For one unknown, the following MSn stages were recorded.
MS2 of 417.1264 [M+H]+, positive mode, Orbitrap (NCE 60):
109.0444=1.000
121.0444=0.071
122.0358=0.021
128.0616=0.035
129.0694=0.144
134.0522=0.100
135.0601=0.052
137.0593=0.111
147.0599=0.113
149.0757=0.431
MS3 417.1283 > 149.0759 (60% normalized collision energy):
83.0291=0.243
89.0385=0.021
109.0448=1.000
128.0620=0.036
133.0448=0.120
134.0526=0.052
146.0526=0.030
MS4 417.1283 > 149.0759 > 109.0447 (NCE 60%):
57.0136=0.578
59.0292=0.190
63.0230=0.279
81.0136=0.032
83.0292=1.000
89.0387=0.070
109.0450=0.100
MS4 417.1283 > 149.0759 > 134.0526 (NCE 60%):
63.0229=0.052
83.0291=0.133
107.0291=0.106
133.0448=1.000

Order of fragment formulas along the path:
C21H22FN2O4S+ -(C11H12N2O4S)-> C10H10F+ -(C3H4)-> C7H6F+
C21H22FN2O4S+ -(C11H12N2O4S)-> C10H10F+ -(CH3)-> C9H7F+
- Suggest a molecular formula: C21H21FN2O4S
- Which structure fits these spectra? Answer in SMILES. COc1cc(Cc2noc(C3(Cc4ccccc4F)CC3)n2)ccc1S(C)(=O)=O
